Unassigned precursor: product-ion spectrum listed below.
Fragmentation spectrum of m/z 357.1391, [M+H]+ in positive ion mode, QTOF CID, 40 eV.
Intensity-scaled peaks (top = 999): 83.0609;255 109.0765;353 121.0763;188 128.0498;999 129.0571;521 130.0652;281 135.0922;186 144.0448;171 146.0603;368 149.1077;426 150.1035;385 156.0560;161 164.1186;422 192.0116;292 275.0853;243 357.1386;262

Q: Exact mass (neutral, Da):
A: 356.1307
Q: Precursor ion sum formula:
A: C18H21N4O2S+
Q: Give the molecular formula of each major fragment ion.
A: 149.1077 C9H13N2+; 129.0571 C9H7N+; 128.0498 C9H6N+
Q: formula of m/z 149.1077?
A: C9H13N2+
Q: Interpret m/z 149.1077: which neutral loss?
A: C9H8N2O2S
Q: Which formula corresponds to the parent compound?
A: C18H20N4O2S
Q: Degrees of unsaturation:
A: 11
Q: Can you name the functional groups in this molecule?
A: sulfonamide, benzene ring, pyridine, piperidine, pyrazole
Q: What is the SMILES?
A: Cn1nccc1C1CCCCN1S(=O)(=O)c1cccc2cnccc12
